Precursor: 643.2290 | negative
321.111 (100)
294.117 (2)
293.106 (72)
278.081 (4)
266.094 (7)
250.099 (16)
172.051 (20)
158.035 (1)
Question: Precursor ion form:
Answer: [2M-H]-
Question: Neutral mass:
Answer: 322.1178
Question: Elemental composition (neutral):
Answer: C16H14N6O2
Question: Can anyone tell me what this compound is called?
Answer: N1-[4-methyl-3-(1H-1,2,3,4-tetrazol-1-yl)phenyl]benzene-1,3-dicarboxamide
Question: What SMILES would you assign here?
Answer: Cc1ccc(NC(=O)c2cccc(C(N)=O)c2)cc1-n1cnnn1
Question: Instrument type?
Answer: Bruker timsTOF Pro 2
Question: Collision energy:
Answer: 40 eV
Question: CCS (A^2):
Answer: 241.5
